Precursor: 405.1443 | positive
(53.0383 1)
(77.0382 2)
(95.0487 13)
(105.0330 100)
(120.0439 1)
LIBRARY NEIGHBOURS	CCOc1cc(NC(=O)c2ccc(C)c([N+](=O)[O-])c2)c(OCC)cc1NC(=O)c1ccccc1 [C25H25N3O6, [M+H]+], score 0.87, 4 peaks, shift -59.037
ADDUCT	[M+H]+
FORMULA	C23H20N2O5
FRAGMENTS	105.0330 C7H5O+, 95.0487 C6H7O+
NAME	bentiromide
SMILES	O=C(O)c1ccc(NC(=O)C(Cc2ccc(O)cc2)NC(=O)c2ccccc2)cc1
INSTRUMENT	Orbitrap ID-X
COLLISION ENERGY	60% (normalized)
